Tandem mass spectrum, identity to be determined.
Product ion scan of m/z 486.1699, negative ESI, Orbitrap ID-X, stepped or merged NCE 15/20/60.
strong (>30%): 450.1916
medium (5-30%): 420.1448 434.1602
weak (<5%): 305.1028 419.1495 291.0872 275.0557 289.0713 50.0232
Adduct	[M+Cl]-
Neutral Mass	451.2008
Precursor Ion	C27H25ClN5O2-
Fragments	450.1916 C27H24N5O2-, 434.1602 C26H20N5O2-, 420.1448 C25H18N5O2-, 419.1495 C26H19N4O2-
Neutral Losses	ClH (hydrogen chloride) to 450.1916
Formula	C27H25N5O2
Rdbe	18
Groups	amide, methoxy, aniline nitrogen, nitrile, benzene ring, pyrimidine
Smiles	COc1ccc2c(Nc3cc(NC(=O)c4cccc(C(C)(C)C#N)c4)ccc3C)ncnc2c1
